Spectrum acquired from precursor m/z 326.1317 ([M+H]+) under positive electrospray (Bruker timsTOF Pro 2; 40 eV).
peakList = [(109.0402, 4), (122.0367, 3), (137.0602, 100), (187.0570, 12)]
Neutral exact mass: 325.1238. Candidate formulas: C15H17F2N3O3 (+1.9 ppm), C13H22F2NO4P (-3.2 ppm), C9H18F2N7O2P (+5.1 ppm), C11H24N3O4PS (+5.9 ppm); 44 CHNOPSFCl formulas within 10 ppm. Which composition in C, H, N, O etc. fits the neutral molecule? C15H17F2N3O3. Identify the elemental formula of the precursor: C15H18F2N3O3+. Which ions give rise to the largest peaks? 187.0570 C9H9F2O2+, 137.0602 C8H9O2+, 109.0402 C5H5N2O+. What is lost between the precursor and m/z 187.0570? C6H9N3O. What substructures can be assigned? amide; methoxy; benzene ring; pyrazole. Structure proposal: COc1cc(CN(C)C(=O)c2cnn(C)c2)ccc1OC(F)F.
